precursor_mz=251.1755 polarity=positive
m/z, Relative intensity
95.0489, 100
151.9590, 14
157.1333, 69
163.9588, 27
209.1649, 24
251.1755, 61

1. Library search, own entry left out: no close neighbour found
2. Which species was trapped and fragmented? [M+H-H2O]+
3. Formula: C14H24N2O3
4. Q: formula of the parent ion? C14H23N2O2+
5. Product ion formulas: 209.1649 C12H21N2O+; 157.1333 C8H17N2O+; 95.0489 C6H7O+
6. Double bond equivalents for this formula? 4
7. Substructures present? amide, alcohol, pyrrolidine
8. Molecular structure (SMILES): CC(=O)N1CCC(CN(C)C(=O)C2(O)CCCC2)C1
9. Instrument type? Orbitrap ID-X
10. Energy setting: 20% (normalized)
